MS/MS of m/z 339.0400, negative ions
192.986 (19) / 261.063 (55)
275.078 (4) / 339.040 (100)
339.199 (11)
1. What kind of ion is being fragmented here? [M-H]-
2. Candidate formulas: C10H14F2N4O3S2 (-0.8 ppm), C9H18F2O7S2 (+3.2 ppm), C7H15F3N4O4S2 (-4.1 ppm); 64 CHNOPSFCl formulas within 5 ppm
3. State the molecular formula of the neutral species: C10H14F2N4O3S2
4. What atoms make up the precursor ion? C10H13F2N4O3S2-
5. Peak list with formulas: 261.063 C9H11F2N4OS-; 192.986 C3H5N4O2S2-
6. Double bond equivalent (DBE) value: 5
7. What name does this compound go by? 3,3-difluoro-N-(5-methanesulfonamido-1,3,4-thiadiazol-2-yl)cyclohexane-1-carboxamide
8. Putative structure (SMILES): N(C(=O)C1CCCC(F)(F)C1)c1nnc(NS(C)(=O)=O)s1
9. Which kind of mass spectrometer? Orbitrap ID-X
10. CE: 20% (normalized)
